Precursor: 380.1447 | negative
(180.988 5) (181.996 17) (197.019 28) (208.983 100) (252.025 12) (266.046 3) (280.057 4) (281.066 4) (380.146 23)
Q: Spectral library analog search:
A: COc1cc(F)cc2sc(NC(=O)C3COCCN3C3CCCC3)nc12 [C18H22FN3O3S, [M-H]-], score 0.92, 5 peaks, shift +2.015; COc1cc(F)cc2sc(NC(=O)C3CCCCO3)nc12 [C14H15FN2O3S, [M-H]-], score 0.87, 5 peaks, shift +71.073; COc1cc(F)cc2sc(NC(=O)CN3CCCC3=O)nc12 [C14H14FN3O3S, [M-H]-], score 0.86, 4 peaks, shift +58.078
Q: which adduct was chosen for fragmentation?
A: [M-H]-
Q: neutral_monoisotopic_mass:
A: 381.1522
Q: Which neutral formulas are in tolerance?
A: C18H24FN3O3S (-0.7 ppm), C18H21F6NO (-2.0 ppm), C13H27F3NO6P (-2.2 ppm), C18H27ClF3NS (+3.9 ppm), C10H25F2N5O6S (+6.9 ppm); 91 CHNOPSFCl formulas within 10 ppm
Q: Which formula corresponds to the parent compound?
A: C18H24FN3O3S
Q: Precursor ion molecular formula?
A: C18H23FN3O3S-
Q: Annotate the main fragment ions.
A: 280.057 C12H11FN3O2S-, 208.983 C8H2FN2O2S-, 197.019 C8H6FN2OS-, 181.996 C7H3FN2OS-, 180.988 C7H2FN2OS-
Q: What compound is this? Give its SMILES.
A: COc1cc(F)cc2sc(NC(=O)C(NC3CCOCC3)C(C)C)nc12
Q: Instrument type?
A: Bruker timsTOF Pro 2
Q: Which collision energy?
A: 40 eV
Q: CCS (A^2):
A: 195.0
